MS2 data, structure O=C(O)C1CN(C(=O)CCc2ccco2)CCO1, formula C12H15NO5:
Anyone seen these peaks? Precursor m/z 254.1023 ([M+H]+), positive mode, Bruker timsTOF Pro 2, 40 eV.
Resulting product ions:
{m/z=81.034, I=100 | m/z=86.061, I=72 | m/z=95.050, I=8 | m/z=132.066, I=18}
Ion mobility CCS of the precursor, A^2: 151.0
